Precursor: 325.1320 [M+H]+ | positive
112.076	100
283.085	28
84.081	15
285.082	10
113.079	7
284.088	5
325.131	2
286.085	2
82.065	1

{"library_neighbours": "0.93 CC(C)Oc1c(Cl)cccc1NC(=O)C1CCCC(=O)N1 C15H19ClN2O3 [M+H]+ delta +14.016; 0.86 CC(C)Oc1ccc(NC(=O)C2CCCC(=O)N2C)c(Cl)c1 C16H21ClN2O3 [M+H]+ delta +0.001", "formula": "C16H21ClN2O3", "fragments": "283.085 C13H16ClN2O3+; 112.076 C6H10NO+; 84.081 C5H10N+", "diagnostic_ions": "84.081 = tetrahydropyridinium (piperidine type)", "smiles": "c1(Cl)cccc(NC(=O)C2CCCC(=O)N2C)c1OC(C)C", "name": "N-[3-chloro-2-(propan-2-yloxy)phenyl]-1-methyl-6-oxopiperidine-2-carboxamide", "instrument": "Bruker timsTOF Pro 2", "collision_energy": "20/40/60 eV combined", "ccs": "179.6"}
